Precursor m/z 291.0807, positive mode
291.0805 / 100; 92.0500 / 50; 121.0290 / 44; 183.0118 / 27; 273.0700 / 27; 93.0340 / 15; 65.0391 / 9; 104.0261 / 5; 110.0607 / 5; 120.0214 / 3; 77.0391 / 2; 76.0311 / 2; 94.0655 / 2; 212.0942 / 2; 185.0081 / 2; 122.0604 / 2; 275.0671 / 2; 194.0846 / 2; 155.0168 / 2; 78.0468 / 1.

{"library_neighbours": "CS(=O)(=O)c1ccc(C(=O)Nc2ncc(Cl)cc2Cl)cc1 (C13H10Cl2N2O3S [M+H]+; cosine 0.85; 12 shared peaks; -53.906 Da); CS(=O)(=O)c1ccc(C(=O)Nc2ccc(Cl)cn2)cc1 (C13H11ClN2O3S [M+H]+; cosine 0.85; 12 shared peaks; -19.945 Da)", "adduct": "[M+H]+", "neutral_mass": "290.0725", "formula": "C14H14N2O3S", "precursor_ion": "C14H15N2O3S+", "fragments": "273.0700 C14H13N2O2S+, 183.0118 C8H7O3S+, 104.0261 C7H4O+, 92.0500 C6H6N+", "smiles": "Cc1cccc(NC(=O)c2ccc(S(C)(=O)=O)cc2)n1", "instrument": "Bruker timsTOF Pro 2", "collision_energy": "20/40/60 eV combined", "ccs": "171.5"}
